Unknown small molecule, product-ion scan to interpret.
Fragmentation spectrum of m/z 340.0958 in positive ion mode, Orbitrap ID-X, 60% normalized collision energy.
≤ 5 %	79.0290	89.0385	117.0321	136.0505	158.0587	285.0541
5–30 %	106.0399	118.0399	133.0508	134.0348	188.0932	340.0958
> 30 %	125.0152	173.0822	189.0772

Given [M+H]+, one obtains M = 340.0958 - 1.0073 = 339.0885 Da.
Of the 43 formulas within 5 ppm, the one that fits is C17H14ClN5O (-0.5 ppm, RDBE 13).
Explaining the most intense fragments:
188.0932 C9H10N5+, loss of C8H5ClO
125.0152 C7H6Cl+, loss of C10H9N5O; chlorobenzyl
118.0399 C6H4N3+, loss of C11H11ClN2O
Matched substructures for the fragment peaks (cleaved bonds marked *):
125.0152 *Cc1cccc(Cl)c1
118.0399 *c1ccc2nnc(*)n2c1
Confirmed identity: 5-[(3-CHLOROPHENYL)METHYL]-3-{3-ETHYL-[1,2,4]TRIAZOLO[4,3-A]PYRIDIN-6-YL}-1,2,4-OXADIAZOLE, C17H14ClN5O, c1(Cc2cccc(Cl)c2)nc(-c2ccc3nnc(CC)n3c2)no1
